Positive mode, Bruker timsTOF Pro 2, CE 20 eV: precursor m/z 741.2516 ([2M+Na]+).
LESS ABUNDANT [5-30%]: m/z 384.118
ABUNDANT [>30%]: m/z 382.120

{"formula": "C18H21N3O3S", "rdbe": "10"}
